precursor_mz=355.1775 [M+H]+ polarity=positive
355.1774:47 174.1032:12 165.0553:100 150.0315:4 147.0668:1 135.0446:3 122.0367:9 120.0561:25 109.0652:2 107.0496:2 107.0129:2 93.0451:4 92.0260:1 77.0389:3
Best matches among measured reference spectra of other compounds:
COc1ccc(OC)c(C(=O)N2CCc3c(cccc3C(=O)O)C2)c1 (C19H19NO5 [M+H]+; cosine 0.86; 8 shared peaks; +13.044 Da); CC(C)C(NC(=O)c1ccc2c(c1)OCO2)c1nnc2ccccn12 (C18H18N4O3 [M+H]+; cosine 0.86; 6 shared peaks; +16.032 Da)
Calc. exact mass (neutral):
354.1692
Which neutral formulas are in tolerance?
C17H27N2O4P (-1.8 ppm), C19H22N4O3 (+2.9 ppm), C19H22F4N2 (-4.8 ppm), C12H19FN10O2 (+7.3 ppm); 52 CHNOPSFCl formulas within 10 ppm
State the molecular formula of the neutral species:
C19H22N4O3
Interpreted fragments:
174.1032 C10H12N3+, 165.0553 C9H9O3+, 120.0561 C6H6N3+, 77.0389 C6H5+
Candidate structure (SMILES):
COc1ccc(C(=O)NC(c2nnc3ccccn23)C(C)C)c(OC)c1
Instrument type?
Bruker timsTOF Pro 2
Energy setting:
stepped 20/40/60 eV
CCS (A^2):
188.2
